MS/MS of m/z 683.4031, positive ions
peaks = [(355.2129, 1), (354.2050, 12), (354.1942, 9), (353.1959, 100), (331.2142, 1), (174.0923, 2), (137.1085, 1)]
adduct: [2M+Na]+
formula: C18H26N4O2
fragments: 353.1959 C18H26N4NaO2+
groups: methoxy, urea, benzene ring, pyrazole
smiles: CCn1nc(C)c(CNC(=O)NCCc2ccccc2OC)c1C
instrument: Bruker timsTOF Pro 2
collision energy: 20/40/60 eV combined
ccs: 257.4
